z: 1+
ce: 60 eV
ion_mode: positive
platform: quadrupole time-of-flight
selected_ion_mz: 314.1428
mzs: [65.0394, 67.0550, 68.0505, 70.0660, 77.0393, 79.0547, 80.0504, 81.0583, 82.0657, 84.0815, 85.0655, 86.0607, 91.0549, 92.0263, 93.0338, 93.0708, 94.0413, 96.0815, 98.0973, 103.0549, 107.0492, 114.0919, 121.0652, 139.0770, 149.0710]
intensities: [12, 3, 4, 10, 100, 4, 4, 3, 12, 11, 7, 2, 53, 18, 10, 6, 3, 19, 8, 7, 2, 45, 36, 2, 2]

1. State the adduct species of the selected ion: [M+H]+
2. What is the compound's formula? C15H23NO4S
3. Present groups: methoxy, sulfonamide, benzene ring, piperidine
4. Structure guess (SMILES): CCOc1cccc(S(=O)(=O)N2CCCC(COC)C2)c1
5. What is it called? 1-(3-ethoxybenzenesulfonyl)-3-(methoxymethyl)piperidine
